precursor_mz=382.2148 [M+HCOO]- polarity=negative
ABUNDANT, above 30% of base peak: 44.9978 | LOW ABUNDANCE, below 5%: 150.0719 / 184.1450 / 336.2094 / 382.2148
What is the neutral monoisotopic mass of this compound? 337.2166. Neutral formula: C18H28FN3O2. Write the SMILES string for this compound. CCN1CCCCC1CNC(=O)NCC(CO)c1ccc(F)cc1. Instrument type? Orbitrap ID-X. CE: 20% (normalized).
